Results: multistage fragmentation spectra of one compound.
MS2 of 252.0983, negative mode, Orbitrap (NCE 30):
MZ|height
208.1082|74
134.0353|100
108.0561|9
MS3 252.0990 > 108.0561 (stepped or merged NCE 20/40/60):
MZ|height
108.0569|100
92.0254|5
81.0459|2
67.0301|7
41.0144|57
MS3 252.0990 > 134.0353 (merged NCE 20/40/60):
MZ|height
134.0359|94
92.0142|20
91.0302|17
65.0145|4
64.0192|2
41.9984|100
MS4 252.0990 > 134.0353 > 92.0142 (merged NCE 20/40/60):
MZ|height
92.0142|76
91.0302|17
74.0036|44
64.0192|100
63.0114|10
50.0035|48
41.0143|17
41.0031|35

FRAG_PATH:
C11H14N3O4- -(C6H8O4)-> C5H6N3-
C11H14N3O4- -(C5H10O3)-> C6H4N3O- -(CH2N2)-> C5H2NO-
Adduct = [M-H]-
Formula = C11H15N3O4
Smiles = Cc1nc(NC(=O)OC(C)(C)C)ncc1C(=O)O
